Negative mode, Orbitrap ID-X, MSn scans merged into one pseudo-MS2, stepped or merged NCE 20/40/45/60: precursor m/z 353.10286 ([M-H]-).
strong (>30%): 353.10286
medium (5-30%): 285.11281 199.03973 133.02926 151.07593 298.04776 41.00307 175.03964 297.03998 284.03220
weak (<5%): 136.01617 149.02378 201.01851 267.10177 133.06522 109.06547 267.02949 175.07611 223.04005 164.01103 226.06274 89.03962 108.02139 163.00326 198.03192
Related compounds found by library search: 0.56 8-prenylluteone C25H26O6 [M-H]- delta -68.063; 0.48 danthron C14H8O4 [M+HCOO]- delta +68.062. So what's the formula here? C20H18O6. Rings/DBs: 12. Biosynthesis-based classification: Shikimates and Phenylpropanoids; Isoflavonoids. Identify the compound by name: 2,3-Dehydrokievitone. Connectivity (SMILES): CC(C)=CCc1c(O)cc(O)c2c(=O)c(-c3ccc(O)cc3O)coc12. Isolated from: Phaseolus vulgaris, Lupinus luteus and 3 more.
